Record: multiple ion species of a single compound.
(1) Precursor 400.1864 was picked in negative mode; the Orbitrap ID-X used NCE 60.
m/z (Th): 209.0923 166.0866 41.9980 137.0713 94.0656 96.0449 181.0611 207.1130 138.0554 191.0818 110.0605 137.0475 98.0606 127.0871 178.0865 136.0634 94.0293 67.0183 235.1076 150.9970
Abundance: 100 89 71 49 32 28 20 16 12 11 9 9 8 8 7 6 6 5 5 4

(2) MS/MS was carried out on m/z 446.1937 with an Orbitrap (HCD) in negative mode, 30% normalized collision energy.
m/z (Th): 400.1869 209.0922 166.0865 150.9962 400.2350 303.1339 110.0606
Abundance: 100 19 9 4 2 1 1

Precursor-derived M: 401.1937 from 400.1864 as [M-H]-; 401.1955 from 446.1937 as [M+HCOO]-.
FORMULA: C21H27N3O5
FRAGMENTS: from the [M+HCOO]- precursor, 400.1869 C21H26N3O5-; 209.0922 C10H13N2O3-
SMILES: CCOC(=O)c1c(C)[nH]c(C(=O)N2CCCC(C(=O)NCc3ccco3)C2)c1C
NAME: ETHYL 5-(3-{[(FURAN-2-YL)METHYL]CARBAMOYL}PIPERIDINE-1-CARBONYL)-2,4-DIMETHYL-1H-PYRROLE-3-CARBOXYLATE
